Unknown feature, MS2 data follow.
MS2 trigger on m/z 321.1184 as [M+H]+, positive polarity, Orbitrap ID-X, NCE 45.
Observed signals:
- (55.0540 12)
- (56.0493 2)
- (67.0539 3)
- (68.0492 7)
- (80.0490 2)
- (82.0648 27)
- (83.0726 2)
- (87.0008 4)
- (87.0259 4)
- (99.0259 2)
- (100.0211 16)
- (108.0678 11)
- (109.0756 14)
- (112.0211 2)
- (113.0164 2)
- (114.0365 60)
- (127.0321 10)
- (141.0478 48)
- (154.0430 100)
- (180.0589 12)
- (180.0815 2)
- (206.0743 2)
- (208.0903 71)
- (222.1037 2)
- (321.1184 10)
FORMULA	C15H17FN4OS
SMILES	Fc1ccc(OCC2CCN(c3nc(C4CC4)ns3)C2)nc1
